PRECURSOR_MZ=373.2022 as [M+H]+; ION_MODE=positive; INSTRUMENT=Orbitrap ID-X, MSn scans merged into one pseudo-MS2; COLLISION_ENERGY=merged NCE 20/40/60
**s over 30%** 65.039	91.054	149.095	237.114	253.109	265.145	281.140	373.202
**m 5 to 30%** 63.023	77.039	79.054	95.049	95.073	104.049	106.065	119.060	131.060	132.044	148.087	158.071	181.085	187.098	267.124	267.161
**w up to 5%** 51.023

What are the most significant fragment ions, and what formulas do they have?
281.140 C16H17N4O+; 265.145 C16H17N4+; 91.054 C7H7+
Suggest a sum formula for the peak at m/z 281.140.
C16H17N4O+
Characteristic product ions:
91.054 = benzyl/tropylium
Formula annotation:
C23H24N4O
Detected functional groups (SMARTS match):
aniline nitrogen; benzene ring; pyrimidine
Structure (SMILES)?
N(Cc1ccccc1)c1nc(N2CCOc3ccccc32)nc2c1CCCC2
